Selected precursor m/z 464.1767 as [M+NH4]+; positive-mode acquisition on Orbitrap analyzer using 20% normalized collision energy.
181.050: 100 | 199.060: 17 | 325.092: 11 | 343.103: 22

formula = C19H26O12
fragments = 343.103 C15H19O9+; 325.092 C15H17O8+; 199.060 C9H11O5+; 181.050 C9H9O4+
class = Phenylpropanoids and polyketides > Tannins > Hydrolyzable tannins
smiles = COc1cc(C(=O)OCC2OC(OC(C)(C)C(=O)O)C(O)C(O)C2O)cc(OC)c1O
